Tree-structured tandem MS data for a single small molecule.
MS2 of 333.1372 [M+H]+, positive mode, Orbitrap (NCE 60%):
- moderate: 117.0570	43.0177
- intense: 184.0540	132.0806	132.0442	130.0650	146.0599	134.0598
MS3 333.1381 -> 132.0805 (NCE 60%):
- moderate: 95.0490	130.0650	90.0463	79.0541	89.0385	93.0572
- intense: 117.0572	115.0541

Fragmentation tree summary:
C16H21N4O2S+ -(C7H11N3O2S)-> C9H10N+
FORMULA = C16H20N4O2S
SMILES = CCCCc1nnc(NC(=O)N2CC(CO)c3ccccc32)s1
